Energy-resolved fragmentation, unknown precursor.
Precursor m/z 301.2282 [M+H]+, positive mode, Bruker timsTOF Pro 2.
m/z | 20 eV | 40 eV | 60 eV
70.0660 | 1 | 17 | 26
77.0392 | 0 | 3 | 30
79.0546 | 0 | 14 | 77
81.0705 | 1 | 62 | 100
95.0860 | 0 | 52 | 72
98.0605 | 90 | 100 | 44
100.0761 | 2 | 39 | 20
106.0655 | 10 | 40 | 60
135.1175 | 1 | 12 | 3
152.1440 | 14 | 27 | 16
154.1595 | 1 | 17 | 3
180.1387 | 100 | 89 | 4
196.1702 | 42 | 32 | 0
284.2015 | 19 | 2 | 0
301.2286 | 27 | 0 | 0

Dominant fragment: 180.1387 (C11H18NO+) at low energy, 81.0705 (C6H9+) at high energy.
- Which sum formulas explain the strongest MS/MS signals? 284.2015 C19H26NO+; 196.1702 C12H22NO+; 180.1387 C11H18NO+; 154.1595 C10H20N+; 152.1440 C10H18N+; 135.1175 C10H15+; 106.0655 C7H8N+; 100.0761 C5H10NO+
- State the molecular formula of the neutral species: C19H28N2O
- Best-matching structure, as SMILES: NC(CC(=O)N1CCCC1CC1CCCC1)c1ccccc1
